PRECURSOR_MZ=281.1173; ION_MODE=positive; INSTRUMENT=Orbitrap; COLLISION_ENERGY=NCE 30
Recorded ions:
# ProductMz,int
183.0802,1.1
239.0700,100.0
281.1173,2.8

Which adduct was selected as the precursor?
[M+H]+
Formula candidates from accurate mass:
C18H16O3 (+0.3 ppm), C13H19F3OS (-3.0 ppm), C13H17ClN4O (+3.3 ppm), C13H16F4O2 (+4.9 ppm); 16 CHNOPSFCl formulas within 5 ppm
Empirical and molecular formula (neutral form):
C18H16O3
Which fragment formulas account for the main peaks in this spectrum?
239.0700 C15H11O3+
Which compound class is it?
Phenylpropanoids and polyketides > Isoflavonoids > Isoflav-2-enes
Structure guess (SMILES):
c1oc2cc(OC(C)C)ccc2c(=O)c1-c1ccccc1
Proposed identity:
ipriflavone
